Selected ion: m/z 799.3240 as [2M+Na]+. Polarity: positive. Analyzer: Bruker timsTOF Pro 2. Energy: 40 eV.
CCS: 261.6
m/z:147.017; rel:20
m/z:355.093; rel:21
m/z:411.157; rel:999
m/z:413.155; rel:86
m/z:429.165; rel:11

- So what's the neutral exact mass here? 388.1666
- What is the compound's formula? C20H25ClN4O2
- Which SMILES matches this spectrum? CC(C)(C)c1noc(CCC(=O)N2CCN(C3CC3)c3ccc(Cl)cc32)n1
